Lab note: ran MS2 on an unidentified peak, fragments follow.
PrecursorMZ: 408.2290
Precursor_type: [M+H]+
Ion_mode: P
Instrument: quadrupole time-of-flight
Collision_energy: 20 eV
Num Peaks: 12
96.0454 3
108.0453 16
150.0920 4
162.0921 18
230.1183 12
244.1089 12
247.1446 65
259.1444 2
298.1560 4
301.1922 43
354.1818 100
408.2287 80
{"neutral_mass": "407.2209", "precursor_ion": "C24H30N3O3+", "fragments": "354.1818 C20H24N3O3+; 298.1560 C17H20N3O2+; 247.1446 C14H19N2O2+; 244.1089 C13H14N3O2+; 230.1183 C14H16NO2+; 162.0921 C10H12NO+; 150.0920 C9H12NO+; 108.0453 C6H6NO+", "formula": "C24H29N3O3", "rdbe": "12", "groups": "amide; benzene ring; pyridine", "smiles": "O=C(NCc1ccc(OCC2CC2)nc1)c1cccc(NC(=O)C2CCCCC2)c1"}
